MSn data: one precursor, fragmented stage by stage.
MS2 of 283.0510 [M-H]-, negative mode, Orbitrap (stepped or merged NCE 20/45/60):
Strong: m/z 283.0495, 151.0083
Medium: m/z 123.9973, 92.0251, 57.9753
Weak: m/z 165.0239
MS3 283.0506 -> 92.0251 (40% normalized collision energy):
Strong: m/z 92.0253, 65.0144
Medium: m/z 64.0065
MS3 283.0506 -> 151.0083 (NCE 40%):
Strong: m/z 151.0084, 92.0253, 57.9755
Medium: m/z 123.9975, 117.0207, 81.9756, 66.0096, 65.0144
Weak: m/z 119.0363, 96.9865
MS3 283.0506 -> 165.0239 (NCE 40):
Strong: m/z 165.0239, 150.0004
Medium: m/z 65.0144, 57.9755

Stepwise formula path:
C10H11N4O4S- -(C5H8O4)-> C5H3N4S-
C10H11N4O4S- -(C4H6O4)-> C6H5N4S-
Neutral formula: C10H12N4O4S. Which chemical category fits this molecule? Nucleosides, nucleotides, and analogues / Purine nucleosides. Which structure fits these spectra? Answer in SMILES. OCC1OC(n2cnc3c(=S)nc[nH]c32)C(O)C1O.
